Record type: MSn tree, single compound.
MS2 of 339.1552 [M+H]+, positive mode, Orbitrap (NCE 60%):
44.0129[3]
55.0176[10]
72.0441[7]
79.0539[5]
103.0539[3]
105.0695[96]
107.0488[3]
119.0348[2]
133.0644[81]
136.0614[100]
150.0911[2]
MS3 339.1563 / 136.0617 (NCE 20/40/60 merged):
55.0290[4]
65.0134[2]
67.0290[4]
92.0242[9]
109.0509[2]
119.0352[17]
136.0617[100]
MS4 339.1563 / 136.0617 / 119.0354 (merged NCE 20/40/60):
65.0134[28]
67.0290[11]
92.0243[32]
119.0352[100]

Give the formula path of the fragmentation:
C17H19N6O2+, minus C12H13NO2 gives C5H6N5+, minus H3N gives C5H3N4+
What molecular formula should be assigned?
C17H18N6O2
Report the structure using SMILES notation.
n1(CCC(=O)NC2COc3ccccc3C2)cnc2c(N)ncnc21
